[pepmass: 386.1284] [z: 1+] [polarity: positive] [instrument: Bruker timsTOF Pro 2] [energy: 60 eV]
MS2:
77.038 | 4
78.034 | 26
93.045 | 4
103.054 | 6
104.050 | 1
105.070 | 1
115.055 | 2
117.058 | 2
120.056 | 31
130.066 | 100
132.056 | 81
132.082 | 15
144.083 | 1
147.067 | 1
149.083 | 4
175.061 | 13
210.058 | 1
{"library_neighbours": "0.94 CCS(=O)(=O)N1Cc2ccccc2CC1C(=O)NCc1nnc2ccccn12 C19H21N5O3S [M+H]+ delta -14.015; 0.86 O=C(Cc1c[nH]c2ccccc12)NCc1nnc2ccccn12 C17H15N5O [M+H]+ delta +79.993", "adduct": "[M+H]+", "formula": "C18H19N5O3S", "fragments": "175.061 C8H7N4O+, 132.082 C9H10N+, 132.056 C7H6N3+, 130.066 C9H8N+, 120.056 C6H6N3+", "diagnostic_ions": "77.038 = phenyl", "smiles": "CS(=O)(=O)N1Cc2ccccc2CC1C(=O)NCc1nnc2ccccn12", "name": "2-methanesulfonyl-N-({[1,2,4]triazolo[4,3-a]pyridin-3-yl}methyl)-1,2,3,4-tetrahydroisoquinoline-3-carboxamide"}
